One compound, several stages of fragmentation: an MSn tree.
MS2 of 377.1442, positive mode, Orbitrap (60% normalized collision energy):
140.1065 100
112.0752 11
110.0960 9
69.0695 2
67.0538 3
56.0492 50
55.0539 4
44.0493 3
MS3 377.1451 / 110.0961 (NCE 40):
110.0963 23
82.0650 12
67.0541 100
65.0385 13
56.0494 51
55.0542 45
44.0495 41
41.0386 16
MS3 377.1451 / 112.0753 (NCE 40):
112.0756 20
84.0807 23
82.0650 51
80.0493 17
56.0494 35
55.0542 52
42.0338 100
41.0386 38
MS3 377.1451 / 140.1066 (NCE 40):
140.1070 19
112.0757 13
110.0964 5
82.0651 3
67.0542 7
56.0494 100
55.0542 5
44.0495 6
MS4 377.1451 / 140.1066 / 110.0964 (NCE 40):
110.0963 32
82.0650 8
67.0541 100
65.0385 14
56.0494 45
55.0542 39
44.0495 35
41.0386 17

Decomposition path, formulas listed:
C18H22FN4O2S+, minus C11H10FN3O2S gives C7H12N+
C18H22FN4O2S+, minus C12H12FN3OS gives C6H10NO+
C18H22FN4O2S+, minus C10H8FN3OS gives C8H14NO+, minus CH2O gives C7H12N+
1. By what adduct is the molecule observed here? [M+H]+
2. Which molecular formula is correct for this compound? C18H21FN4O2S
3. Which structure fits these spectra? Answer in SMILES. O=C(NCc1ccc(F)cc1)c1nnc(CN2CCOC3(CCC3)C2)s1
